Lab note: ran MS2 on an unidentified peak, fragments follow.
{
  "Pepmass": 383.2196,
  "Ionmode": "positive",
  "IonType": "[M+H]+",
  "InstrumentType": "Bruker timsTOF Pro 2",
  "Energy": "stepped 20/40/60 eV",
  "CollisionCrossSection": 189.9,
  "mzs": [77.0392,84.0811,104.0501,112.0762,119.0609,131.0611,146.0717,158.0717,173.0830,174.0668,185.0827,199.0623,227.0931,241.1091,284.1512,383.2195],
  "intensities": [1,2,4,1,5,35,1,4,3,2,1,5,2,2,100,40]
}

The [M+H]+ assignment implies a neutral mass of 383.2196 - 1.0073 = 382.2123 Da.
Within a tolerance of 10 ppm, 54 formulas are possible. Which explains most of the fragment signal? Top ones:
C20H26N6O2 +1.6 ppm, 100%
C20H34N2OS2 +2.8 ppm, 93%
C12H30N8O4S +3.3 ppm, 67%
C19H30N2O6 +5.1 ppm, 90%
C20H26N6O2 explains m/z 174.0668 as C9H8N3O+, a fragment for which C20H34N2OS2 has no subformula.
Selected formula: C20H26N6O2 (error +1.6 ppm, RDBE 11).
Interpretation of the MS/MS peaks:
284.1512 C15H18N5O+, loss of C5H9NO
199.0623 C10H7N4O+, loss of C10H20N2O
131.0611 C8H7N2+, loss of C12H20N4O2
119.0609 C7H7N2+, loss of C13H20N4O2
Cleaved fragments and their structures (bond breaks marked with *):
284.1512 *N1CCCC(c2nc(Cn3cnc4ccccc43)no2)C1
199.0623 *c1nc(Cn2cnc3ccccc32)no1
131.0611 *Cn1cnc2ccccc21
119.0609 *n1cnc2ccccc21
Pretty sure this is CC(C)CNC(=O)N1CCCC(c2nc(Cn3cnc4ccccc43)no2)C1 - formula checks out as C20H26N6O2.
